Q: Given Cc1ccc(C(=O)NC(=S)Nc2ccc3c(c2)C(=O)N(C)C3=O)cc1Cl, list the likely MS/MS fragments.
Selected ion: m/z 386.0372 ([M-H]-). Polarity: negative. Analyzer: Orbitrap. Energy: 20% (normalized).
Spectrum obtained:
[41.9979,46]|[57.9750,74]|[168.0208,1000]|[175.0499,283]|[200.0450,47]|[327.0520,167]
